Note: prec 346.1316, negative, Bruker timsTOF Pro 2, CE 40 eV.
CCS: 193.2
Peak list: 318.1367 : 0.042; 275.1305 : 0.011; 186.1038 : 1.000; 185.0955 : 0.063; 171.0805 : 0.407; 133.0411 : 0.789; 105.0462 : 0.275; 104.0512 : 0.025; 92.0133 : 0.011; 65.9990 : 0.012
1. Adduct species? [M-H]-
2. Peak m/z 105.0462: C6H5N2-
3. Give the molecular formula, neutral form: C19H17N5O2
4. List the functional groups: amide; benzene ring; furan; imidazole; pyrazole
5. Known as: N-[4-(4,5-dimethyl-1H-imidazol-1-yl)phenyl]-5-(furan-2-yl)-1H-pyrazole-4-carboxamide
6. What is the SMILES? Cc1ncn(-c2ccc(NC(=O)c3cn[nH]c3-c3ccco3)cc2)c1C
